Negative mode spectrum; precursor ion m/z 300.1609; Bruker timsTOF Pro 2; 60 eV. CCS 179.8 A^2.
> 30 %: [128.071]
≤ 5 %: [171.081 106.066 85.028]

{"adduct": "[M-H]-", "formula": "C18H23NO3", "fragments": "128.071 C6H10NO2-", "smiles": "OC(=O)C1(C)CCN(C(=O)CC2CCc3ccccc3C2)C1"}
